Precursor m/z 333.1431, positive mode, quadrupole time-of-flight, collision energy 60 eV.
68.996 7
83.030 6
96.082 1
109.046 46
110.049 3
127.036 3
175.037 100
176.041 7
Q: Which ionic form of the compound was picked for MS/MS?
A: [M+H]+
Q: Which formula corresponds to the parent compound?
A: C15H19F3N2O3
Q: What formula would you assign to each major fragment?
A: 175.037 C8H6F3O+, 68.996 C3HO2+
Q: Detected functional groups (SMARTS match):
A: amide, alcohol, tertiary amine, benzene ring, piperidine, trifluoromethyl
Q: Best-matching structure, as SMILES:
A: c1cc(OC(F)(F)F)ccc1CN1CCCC(O)(CC(N)=O)C1
